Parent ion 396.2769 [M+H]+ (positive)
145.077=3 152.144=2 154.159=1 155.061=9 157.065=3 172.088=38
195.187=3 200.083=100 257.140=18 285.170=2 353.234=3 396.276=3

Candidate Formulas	C23H33N5O (+2.8 ppm), C18H39FN3O3P (-4.3 ppm), C21H43Cl2NO (-6.4 ppm); 25 CHNOPSFCl formulas within 10 ppm
Formula	C23H33N5O
Fragments	257.140 C14H17N4O+; 200.083 C11H10N3O+; 172.088 C10H10N3+
Smiles	Cn1cc(Nc2cccc(C(=O)N3CCCN(CC4CCCCC4)CC3)c2)cn1
Instrument	Bruker timsTOF Pro 2
Collision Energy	40 eV
Ccs	198.4
